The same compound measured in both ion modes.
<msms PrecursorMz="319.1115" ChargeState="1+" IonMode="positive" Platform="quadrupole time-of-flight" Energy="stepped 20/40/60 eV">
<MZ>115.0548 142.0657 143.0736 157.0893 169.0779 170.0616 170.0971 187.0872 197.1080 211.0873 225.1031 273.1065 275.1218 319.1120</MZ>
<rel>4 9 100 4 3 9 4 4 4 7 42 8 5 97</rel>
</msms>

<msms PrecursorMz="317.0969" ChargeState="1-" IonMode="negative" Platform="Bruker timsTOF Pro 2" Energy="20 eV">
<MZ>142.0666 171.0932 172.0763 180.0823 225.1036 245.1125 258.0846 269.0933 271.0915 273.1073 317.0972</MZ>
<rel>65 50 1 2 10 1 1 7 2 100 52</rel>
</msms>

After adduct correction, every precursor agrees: 318.1042 from 319.1115 as [M+H]+, 318.1042 from 317.0969 as [M-H]-.
1. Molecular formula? C16H18N2O3S
2. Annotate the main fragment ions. from the [M+H]+ precursor, 273.1065 C15H17N2OS+; 225.1031 C14H13N2O+; 170.0616 C11H8NO+; 143.0736 C10H9N+; 142.0657 C10H8N+
3. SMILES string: N(C(=O)c1cc(C)nc2ccccc12)C(CCSC)C(=O)O
